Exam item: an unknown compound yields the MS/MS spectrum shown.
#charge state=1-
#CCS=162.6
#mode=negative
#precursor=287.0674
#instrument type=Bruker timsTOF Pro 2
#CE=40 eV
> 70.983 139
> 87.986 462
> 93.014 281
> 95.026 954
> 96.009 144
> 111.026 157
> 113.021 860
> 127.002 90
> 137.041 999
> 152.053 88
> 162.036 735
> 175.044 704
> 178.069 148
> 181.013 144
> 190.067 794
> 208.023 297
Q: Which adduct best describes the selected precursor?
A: [M-H]-
Q: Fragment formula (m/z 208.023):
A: C10H7FNOS-
Q: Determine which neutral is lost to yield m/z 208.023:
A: C2H6FNO
Q: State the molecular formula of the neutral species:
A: C12H14F2N2O2S
Q: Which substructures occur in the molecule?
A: amide; thioether; benzene ring; aryl fluoride
Q: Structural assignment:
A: CC(NC(=O)CSCC(N)=O)c1ccc(F)cc1F
